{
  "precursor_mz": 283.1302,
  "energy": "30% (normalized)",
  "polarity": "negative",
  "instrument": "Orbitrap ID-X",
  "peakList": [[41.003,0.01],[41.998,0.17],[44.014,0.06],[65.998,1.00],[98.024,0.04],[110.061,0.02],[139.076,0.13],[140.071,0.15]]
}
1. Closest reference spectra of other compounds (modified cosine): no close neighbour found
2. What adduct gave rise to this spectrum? [M-H]-
3. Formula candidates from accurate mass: C9H16F4N6 (+0.8 ppm), C13H20N2O5 (+0.9 ppm), C11H22F2N2O2S (+1.7 ppm); 13 CHNOPSFCl formulas within 5 ppm
4. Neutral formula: C13H20N2O5
5. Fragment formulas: 140.071 C7H10NO2-; 139.076 C8H11O2-; 98.024 C4H4NO2-; 65.998 C3NO-; 44.014 CH2NO-; 41.998 CNO-
6. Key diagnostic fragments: 41.998 = cyanate
7. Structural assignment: COc1cc(C(=O)NC(CCO)C2CCOCC2)on1
